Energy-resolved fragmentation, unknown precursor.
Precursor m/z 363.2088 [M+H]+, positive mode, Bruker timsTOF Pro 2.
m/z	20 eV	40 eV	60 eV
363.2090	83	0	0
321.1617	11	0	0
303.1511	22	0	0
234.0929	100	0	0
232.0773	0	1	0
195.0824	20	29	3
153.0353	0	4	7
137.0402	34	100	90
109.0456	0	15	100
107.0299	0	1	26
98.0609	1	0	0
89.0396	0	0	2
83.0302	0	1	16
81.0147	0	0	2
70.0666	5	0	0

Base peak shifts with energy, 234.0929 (C13H13FNO2+) first, then 109.0456 (C7H6F+) at the top of the ramp.
1. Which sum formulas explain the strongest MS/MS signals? 321.1617 C17H22FN2O3+, 303.1511 C17H20FN2O2+, 234.0929 C13H13FNO2+, 195.0824 C11H12FO2+, 137.0402 C8H6FO+, 109.0456 C7H6F+, 107.0299 C7H4F+
2. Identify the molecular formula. C20H27FN2O3
3. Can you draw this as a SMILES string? CC(C)OCc1cc(C(=O)N2CCC(C(=O)N3CCCC3)C2)ccc1F
